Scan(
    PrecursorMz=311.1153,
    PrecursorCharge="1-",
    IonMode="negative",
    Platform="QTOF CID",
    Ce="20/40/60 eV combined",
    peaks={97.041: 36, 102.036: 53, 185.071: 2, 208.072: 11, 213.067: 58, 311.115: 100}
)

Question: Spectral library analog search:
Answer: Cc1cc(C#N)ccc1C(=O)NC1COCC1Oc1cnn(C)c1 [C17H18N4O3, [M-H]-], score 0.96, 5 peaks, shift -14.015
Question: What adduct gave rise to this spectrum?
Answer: [M-H]-
Question: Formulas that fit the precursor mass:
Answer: C8H18ClFN8O2 (+0.2 ppm), C16H16N4O3 (+1.1 ppm), C10H18F2N4O5 (-6.2 ppm); 41 CHNOPSFCl formulas within 10 ppm
Question: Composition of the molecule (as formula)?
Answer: C16H16N4O3
Question: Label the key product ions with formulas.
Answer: 213.067 C12H9N2O2-, 208.072 C9H10N3O3-, 102.036 C7H4N-, 97.041 C4H5N2O-
Question: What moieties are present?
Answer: amide, nitrile, benzene ring, pyrazole
Question: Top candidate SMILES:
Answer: Cn1cc(OC2COCC2NC(=O)c2ccc(C#N)cc2)cn1
Question: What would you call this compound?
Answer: 4-cyano-N-[(3S,4S)-4-[(1-methyl-1H-pyrazol-4-yl)oxy]oxolan-3-yl]benzamide
